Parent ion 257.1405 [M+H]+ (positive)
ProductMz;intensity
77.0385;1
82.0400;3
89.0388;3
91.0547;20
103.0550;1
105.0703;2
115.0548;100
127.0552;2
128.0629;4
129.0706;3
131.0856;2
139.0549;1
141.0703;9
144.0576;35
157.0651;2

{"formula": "C14H16N4O", "fragments": "141.0703 C11H9+; 115.0548 C9H7+; 91.0547 C7H7+", "diagnostic_ions": "91.0547 = benzyl/tropylium", "smiles": "Cc1ccccc1C1CC1C(=O)NCc1nnc[nH]1", "instrument": "Bruker timsTOF Pro 2", "collision_energy": "60 eV", "ccs": "167.2"}
